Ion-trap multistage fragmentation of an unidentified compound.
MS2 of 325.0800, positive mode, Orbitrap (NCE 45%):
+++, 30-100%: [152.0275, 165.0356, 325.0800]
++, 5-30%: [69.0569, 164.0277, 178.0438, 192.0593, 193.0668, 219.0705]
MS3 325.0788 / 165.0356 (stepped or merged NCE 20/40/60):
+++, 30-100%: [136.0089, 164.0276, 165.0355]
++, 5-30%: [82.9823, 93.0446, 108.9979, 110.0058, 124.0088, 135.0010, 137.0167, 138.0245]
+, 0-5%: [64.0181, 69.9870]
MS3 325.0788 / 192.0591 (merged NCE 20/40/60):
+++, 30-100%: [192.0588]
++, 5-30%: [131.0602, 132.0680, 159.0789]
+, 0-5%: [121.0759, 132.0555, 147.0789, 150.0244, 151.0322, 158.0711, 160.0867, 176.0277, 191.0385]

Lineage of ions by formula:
C13H17N4O2S2+, minus C6H10NO2S gives C7H7N3S+
C13H17N4O2S2+, minus C4H7NO2S gives C9H10N3S+
Q: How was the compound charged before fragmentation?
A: [M+H]+
Q: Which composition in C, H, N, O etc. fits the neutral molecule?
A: C13H16N4O2S2
Q: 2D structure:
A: O=S(=O)(C1CC1)N1CCN(c2ncnc3sccc23)CC1
